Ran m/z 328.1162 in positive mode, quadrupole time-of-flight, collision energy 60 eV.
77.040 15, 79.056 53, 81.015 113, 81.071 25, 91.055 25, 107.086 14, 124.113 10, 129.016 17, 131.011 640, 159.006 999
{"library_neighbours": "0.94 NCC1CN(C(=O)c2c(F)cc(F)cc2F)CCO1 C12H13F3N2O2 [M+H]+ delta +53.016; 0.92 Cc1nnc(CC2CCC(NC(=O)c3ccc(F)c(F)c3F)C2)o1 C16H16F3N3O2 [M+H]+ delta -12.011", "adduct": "[M+H]+", "neutral_mass": "327.1082", "formula": "C16H16F3NO3", "fragments": "159.006 C7H2F3O+, 131.011 C6H2F3+", "smiles": "O=C(O)C1CC2CCCCC2N1C(=O)c1ccc(F)c(F)c1F"}
